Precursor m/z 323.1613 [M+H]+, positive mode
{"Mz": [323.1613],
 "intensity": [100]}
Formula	C17H18N6O
Rdbe	12
Instrument	Orbitrap ID-X
Collision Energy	20% (normalized)
